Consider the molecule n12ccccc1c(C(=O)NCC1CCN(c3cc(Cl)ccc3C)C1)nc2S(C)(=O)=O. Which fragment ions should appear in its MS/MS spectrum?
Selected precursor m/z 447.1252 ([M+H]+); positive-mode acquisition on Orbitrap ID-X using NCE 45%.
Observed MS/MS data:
- >30%: 223.0174 [C9H7N2O3S+] 241.0280
- 5-30%: 154.0418 [C8H9ClN+] 206.0733 [C12H13ClN+] 208.0890 [C12H15ClN+] 225.0331 [C9H9N2O3S+]
- <5%: 194.0732 [C11H13ClN+] 197.0380 [C8H9N2O2S+] 236.0490 [C10H10N3O2S+] 251.0946 [C13H16ClN2O+]
